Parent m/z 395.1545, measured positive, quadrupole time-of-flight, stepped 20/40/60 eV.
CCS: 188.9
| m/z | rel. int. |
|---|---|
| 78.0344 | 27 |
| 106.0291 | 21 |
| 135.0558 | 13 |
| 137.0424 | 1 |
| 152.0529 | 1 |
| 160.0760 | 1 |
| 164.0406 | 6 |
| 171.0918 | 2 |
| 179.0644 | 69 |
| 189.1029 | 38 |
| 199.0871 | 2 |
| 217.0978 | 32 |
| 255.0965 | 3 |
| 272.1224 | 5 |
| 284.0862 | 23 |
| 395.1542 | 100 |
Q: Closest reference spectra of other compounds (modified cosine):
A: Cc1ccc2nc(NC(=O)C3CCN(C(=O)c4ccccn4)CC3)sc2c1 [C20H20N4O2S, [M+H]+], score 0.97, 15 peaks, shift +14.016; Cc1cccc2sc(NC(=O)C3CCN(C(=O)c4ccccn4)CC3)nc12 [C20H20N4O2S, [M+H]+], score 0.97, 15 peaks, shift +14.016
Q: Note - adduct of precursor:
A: [M+H]+
Q: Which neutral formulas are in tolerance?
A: C16H26O11 (-0.7 ppm), C21H22N4O2S (+2.2 ppm), C20H26O6S (+5.6 ppm), C22H25ClF2O2 (-9.9 ppm); 144 CHNOPSFCl formulas within 10 ppm
Q: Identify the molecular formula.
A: C21H22N4O2S
Q: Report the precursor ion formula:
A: C21H23N4O2S+
Q: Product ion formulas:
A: 284.0862 C15H14N3OS+, 217.0978 C12H13N2O2+, 189.1029 C11H13N2O+, 179.0644 C9H11N2S+, 78.0344 C5H4N+
Q: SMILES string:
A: c12cc(C)cc(C)c1nc(NC(=O)C1CCN(C(=O)c3ccccn3)CC1)s2
